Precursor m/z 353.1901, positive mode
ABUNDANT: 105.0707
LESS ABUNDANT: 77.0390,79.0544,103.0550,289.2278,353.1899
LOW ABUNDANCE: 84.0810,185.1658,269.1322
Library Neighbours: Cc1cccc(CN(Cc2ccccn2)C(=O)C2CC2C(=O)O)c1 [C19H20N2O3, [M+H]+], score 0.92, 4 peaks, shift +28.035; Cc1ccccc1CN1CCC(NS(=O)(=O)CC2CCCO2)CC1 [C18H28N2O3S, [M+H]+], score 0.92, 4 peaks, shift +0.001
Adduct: [M+H]+
Formula: C18H28N2O3S
Precursor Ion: C18H29N2O3S+
Fragments: 105.0707 C8H9+; 103.0550 C8H7+; 79.0544 C6H7+; 77.0390 C6H5+
Diagnostic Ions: 77.0390 = phenyl
Groups: amide, sulfonamide, benzene ring, piperidine
Smiles: Cc1ccccc1CS(=O)(=O)NC1CCN(C(=O)CC(C)C)CC1
Instrument: Bruker timsTOF Pro 2
Collision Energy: stepped 20/40/60 eV
Ccs: 183.9
